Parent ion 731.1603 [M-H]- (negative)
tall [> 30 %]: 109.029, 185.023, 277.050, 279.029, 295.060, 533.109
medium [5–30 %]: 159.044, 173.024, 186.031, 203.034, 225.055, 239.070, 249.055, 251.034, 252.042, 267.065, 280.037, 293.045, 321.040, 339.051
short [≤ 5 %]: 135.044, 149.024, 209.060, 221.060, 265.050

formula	C37H32O16
precursor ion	C37H31O16-
class	Phenylpropanoids and polyketides / 2-arylbenzofuran flavonoids
smiles	COC(=O)C(Cc1ccc(O)c(O)c1)OC(=O)C1c2c(C=CC(=O)OC(Cc3ccc(O)c(O)c3)C(=O)O)ccc(O)c2OC1c1ccc(O)c(O)c1
name	9''-Methyl salvianolate B
instrument	Orbitrap ID-X, MSn scans merged into one pseudo-MS2
collision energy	stepped or merged NCE 15/20/40/60
